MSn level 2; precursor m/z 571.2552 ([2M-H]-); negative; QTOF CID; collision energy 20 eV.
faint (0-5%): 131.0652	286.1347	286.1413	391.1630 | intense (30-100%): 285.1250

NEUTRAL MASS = 286.1317
FORMULA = C16H18N2O3
